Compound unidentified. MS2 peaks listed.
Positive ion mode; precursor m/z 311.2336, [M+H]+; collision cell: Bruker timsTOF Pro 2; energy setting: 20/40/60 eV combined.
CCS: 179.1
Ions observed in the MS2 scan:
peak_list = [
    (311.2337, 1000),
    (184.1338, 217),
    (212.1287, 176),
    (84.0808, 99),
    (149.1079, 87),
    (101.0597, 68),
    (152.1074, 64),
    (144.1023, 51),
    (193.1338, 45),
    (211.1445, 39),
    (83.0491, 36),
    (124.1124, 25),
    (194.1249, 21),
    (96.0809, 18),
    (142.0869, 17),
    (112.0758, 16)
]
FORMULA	C17H30N2O3
SMILES	O=C(O)CCCCN1CCCC(C(=O)NC2CCCCC2)C1
